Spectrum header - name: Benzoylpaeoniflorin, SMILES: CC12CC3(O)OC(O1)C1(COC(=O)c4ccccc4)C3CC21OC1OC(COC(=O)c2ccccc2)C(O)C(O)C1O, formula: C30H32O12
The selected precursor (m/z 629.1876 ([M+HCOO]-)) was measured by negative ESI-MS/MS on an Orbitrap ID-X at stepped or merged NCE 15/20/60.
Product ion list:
[121.029,1000]
[135.045,30]
[165.055,60]
[431.131,42]
[553.170,68]
